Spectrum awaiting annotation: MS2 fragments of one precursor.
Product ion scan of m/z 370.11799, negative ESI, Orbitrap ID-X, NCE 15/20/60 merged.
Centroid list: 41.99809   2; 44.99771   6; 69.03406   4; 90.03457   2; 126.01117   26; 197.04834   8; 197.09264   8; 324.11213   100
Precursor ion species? [M+HCOO]-
So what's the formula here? C15H20ClN3O3
Suggested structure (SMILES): CC(C(=O)Nc1ccccc1Cl)N1CCC(O)(C(N)=O)CC1
Compound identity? 1-{1-[(2-chlorophenyl)carbamoyl]ethyl}-4-hydroxypiperidine-4-carboxamide
